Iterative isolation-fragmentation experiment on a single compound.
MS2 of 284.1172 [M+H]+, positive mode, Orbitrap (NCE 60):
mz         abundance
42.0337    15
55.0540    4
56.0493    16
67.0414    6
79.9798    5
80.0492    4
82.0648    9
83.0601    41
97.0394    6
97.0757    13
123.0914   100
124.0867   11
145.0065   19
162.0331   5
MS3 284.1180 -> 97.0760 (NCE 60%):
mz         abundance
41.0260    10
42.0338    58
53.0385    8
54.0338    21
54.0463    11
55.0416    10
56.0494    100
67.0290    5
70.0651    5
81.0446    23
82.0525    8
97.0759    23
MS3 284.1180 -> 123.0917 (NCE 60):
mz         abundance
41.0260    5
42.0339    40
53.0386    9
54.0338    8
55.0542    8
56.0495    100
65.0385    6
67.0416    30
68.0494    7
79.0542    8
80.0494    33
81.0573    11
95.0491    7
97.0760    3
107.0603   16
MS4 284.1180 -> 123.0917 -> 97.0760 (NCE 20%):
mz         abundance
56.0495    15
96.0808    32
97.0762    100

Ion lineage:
C11H18N5O2S+ -(C6H9N3O2S)-> C5H9N2+
C11H18N5O2S+ -(C4H7N3O2S)-> C7H11N2+ -(C2H2)-> C5H9N2+
{"formula": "C11H17N5O2S", "smiles": "Cc1c(C(C)NS(=O)(=O)c2cnn(C)c2)cnn1C"}
